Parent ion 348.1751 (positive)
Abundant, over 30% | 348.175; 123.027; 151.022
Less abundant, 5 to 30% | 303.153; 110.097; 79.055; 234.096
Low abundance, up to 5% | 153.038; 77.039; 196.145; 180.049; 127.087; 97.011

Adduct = [M+H]+
Neutral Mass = 347.1667
Formula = C18H25N3O2S
Fragments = 303.153 C17H23N2OS+, 151.022 C8H7OS+, 123.027 C7H7S+, 110.097 C7H12N+, 79.055 C6H7+
Smiles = C1CCN(C2CCN(C(=O)c3sccc3C3CC3)CC2)C1C(N)=O
Name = 1-[1-(3-cyclopropylthiophene-2-carbonyl)piperidin-4-yl]pyrrolidine-2-carboxamide
Instrument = Bruker timsTOF Pro 2
Collision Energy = 20/40/60 eV combined
Ccs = 186.4
